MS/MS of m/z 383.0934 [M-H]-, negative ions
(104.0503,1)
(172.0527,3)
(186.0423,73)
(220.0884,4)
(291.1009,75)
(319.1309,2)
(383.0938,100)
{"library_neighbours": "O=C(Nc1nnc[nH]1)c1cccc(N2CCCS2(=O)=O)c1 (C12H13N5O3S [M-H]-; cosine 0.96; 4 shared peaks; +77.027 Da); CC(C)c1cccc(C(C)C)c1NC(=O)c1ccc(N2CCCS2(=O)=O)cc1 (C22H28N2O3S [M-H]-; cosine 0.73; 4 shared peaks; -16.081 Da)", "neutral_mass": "384.1005", "formula": "C17H16N6O3S", "fragments": "291.1009 C15H11N6O-; 186.0423 C8H4N5O-", "rdbe": "13", "smiles": "O=C(Nc1nnc(-c2ccccn2)[nH]1)c1cccc(N2CCCS2(=O)=O)c1", "instrument": "Bruker timsTOF Pro 2", "collision_energy": "20/40/60 eV combined", "ccs": "197.7"}
